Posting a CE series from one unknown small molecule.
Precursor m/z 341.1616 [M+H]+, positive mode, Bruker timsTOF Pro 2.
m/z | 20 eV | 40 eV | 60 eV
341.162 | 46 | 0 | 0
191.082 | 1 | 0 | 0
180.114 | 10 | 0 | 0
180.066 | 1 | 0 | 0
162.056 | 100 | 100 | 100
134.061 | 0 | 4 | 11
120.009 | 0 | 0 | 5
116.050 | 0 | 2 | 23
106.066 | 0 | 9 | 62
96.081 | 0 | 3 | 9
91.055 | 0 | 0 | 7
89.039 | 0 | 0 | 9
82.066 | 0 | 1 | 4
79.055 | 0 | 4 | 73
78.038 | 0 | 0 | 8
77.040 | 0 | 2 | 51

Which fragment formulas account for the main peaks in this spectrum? 162.056 C9H8NO2+; 134.061 C8H8NO+; 116.050 C8H6N+; 106.066 C7H8N+; 79.055 C6H7+; 77.040 C6H5+
Molecular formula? C18H20N4O3
Structure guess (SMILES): c1(C23CCC2CCN3C(=O)c2ccc(C3CC3)nc2O)nnc(C)o1
